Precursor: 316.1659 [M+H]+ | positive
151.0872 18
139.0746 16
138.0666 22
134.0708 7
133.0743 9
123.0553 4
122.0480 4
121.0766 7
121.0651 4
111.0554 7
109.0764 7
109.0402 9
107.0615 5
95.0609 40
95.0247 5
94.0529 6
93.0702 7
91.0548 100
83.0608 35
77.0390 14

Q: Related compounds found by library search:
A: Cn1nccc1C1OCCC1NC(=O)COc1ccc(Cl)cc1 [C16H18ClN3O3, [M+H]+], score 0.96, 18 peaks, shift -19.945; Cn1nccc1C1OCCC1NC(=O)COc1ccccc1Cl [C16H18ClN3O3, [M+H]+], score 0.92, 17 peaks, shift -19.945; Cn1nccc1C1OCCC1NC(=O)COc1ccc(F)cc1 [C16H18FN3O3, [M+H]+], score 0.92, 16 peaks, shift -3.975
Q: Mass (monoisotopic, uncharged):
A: 315.1583
Q: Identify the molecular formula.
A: C17H21N3O3
Q: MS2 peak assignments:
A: 151.0872 C8H11N2O+, 138.0666 C6H8N3O+, 95.0609 C5H7N2+, 91.0548 C7H7+, 83.0608 C4H7N2+
Q: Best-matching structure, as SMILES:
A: Cc1ccc(OCC(=O)NC2CCOC2c2ccnn2C)cc1
Q: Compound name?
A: N-[(2S,3S)-2-(1-methyl-1H-pyrazol-5-yl)oxolan-3-yl]-2-(4-methylphenoxy)acetamide
Q: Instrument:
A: Bruker timsTOF Pro 2
Q: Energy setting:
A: 60 eV
Q: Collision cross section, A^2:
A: 180.6
